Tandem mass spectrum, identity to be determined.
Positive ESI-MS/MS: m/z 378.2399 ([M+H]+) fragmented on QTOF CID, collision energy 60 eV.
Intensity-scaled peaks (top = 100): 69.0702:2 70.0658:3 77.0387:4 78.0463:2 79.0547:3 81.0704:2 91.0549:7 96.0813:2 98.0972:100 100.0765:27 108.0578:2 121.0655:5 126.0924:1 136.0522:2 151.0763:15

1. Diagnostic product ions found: 100.0765 = methylene-morpholinium; 91.0549 = benzyl/tropylium; 77.0387 = phenyl
2. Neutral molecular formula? C20H31N3O4
3. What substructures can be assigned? methoxy; tertiary amine; urea; benzene ring; piperidine; morpholine
4. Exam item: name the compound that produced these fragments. N-[(3,5-dimethoxyphenyl)methyl]-4-[(morpholin-4-yl)methyl]piperidine-1-carboxamide
5. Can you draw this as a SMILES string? COc1cc(CNC(=O)N2CCC(CN3CCOCC3)CC2)cc(OC)c1
